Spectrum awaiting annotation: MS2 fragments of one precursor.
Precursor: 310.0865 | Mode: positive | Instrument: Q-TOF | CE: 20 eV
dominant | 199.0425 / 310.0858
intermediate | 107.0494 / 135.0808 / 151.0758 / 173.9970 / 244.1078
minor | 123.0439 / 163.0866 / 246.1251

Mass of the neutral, [M+H]+ basis: 310.0865 - 1.0073 = 309.0792 Da
Neutral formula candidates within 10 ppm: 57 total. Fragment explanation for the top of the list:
C10H16FN3O5S -0.8 ppm, 100%
C11H20NO5PS -2.4 ppm, 100%
C13H15N3O4S +2.9 ppm, 100%
C12H20ClNO4S -3.0 ppm, 100%
C8H16ClN7O2S +5.7 ppm, 100%
Tie-break: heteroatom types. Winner C13H15N3O4S (+2.9 ppm, RDBE 8); runner-up C10H16FN3O5S needs more element kinds.
How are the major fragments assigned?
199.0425 C9H11O3S+, loss of C4H5N3O
173.9970 C4H4N3O3S+, loss of C9H12O
135.0808 C9H11O+, loss of C4H5N3O3S
107.0494 C7H7O+, loss of C6H9N3O3S
Each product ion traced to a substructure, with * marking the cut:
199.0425 *S(=O)(=O)c1ccc(OCC)cc1C
173.9970 *S(=O)(=O)Nc1ccc(O)nn1
135.0808 *c1ccc(OCC)cc1C
107.0494 *Oc1ccc(*)c(C)c1
Our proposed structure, CCOc1ccc(S(=O)(=O)Nc2ccc(O)nn2)c(C)c1, matches the formula C13H15N3O4S.
